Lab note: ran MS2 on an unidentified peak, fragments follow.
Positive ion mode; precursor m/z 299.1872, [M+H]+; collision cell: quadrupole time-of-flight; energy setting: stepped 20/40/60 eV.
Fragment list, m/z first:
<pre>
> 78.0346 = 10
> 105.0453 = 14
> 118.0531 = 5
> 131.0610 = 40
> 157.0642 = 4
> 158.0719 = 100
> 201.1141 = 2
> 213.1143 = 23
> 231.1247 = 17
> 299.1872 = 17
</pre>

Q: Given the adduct [M+H]+, what is the neutral mass? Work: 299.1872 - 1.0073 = 298.1799 Da.
Within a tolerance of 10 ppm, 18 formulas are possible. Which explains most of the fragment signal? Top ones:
C17H22N4O +1.9 ppm, 100%
C14H23FN4O2 -1.9 ppm, 13%
C9H26N6O3S +4.1 ppm, 19%
C16H26O5 +6.4 ppm, 19%
C10H19FN10 +7.1 ppm, 53%
The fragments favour C17H22N4O (+1.9 ppm; RDBE 9).
Interpretation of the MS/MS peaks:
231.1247 C12H15N4O+, loss of C5H8
213.1143 C12H13N4+, loss of C5H10O
158.0719 C9H8N3+, loss of C8H15NO
131.0610 C8H7N2+, loss of C9H16N2O
118.0531 C7H6N2+, loss of C10H17N2O
105.0453 C6H5N2+, loss of C11H18N2O
78.0346 C5H4N+, loss of C12H19N3O
Annotated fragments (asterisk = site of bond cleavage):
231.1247 *OCCC(*)NCc1ccnn1-c1ccccn1
158.0719 *Cc1ccnn1-c1ccccn1
78.0346 *c1ccccn1
Structure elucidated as C(NC1CCOC(C2CC2)C1)c1ccnn1-c1ccccn1; its formula is C17H22N4O.
Stereochemical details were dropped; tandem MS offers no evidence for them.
